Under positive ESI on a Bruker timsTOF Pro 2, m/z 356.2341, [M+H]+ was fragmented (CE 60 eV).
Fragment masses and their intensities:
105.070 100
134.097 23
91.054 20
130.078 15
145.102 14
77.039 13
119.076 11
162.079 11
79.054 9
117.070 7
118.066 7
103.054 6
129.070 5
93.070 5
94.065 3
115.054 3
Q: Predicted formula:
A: C21H29N3O2
Q: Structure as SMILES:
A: Cc1ccc(CC(CO)CNC(=O)NCc2cccc(N(C)C)c2)cc1
